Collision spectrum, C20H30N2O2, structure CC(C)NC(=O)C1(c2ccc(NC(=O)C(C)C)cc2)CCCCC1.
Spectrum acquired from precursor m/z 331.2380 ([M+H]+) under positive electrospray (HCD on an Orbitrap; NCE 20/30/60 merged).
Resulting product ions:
**INTENSE** 106.0647; 244.1695; 331.2380
**MODERATE** 43.0541; 86.0598; 94.0647; 168.1382; 176.1070
